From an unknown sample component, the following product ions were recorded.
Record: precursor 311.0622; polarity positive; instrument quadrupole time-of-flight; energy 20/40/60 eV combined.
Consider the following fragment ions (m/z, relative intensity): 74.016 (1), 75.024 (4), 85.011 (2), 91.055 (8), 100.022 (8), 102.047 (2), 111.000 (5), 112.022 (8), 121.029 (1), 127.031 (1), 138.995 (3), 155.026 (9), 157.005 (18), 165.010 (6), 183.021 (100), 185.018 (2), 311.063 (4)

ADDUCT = [M+H]+
NEUTRAL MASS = 310.0543
PRECURSOR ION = C14H16ClN2O2S+
FRAGMENTS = 183.021 C9H8ClO2+, 165.010 C9H6ClO+, 157.005 C7H6ClO2+, 155.026 C8H8ClO+, 112.022 C5H6NS+, 111.000 C6H4Cl+, 100.022 C4H6NS+, 91.055 C7H7+
DIAGNOSTIC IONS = 91.055 = benzyl/tropylium
FORMULA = C14H15ClN2O2S
RDBE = 8
GROUPS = secondary amine, benzene ring, thiazole, aryl chloride
SMILES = c1(C)ncsc1CNCc1cc(Cl)c2c(c1)OCCO2
